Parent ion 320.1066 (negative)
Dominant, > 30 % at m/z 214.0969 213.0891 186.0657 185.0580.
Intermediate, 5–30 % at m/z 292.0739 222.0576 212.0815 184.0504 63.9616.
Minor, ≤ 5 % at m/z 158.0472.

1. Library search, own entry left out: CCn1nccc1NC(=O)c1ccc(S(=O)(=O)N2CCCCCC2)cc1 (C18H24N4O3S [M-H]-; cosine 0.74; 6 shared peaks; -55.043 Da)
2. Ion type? [M-H]-
3. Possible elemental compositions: C11H23F3NO2PS (-0.1 ppm), C13H21F2N3S2 (-1.9 ppm), C15H19N3O3S (-2.6 ppm), C15H16FN3O4 (+4.3 ppm), C23H15NO (-4.6 ppm); 27 CHNOPSFCl formulas within 5 ppm
4. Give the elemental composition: C15H19N3O3S
5. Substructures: aniline nitrogen, sulfonamide, benzene ring
6. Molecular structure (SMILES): CCCS(=O)(=O)Nc1cccc(-c2ccc(OCC)nn2)c1
7. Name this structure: N-[3-(6-ethoxypyridazin-3-yl)phenyl]propane-1-sulfonamide
8. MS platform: Orbitrap ID-X
9. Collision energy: NCE 45
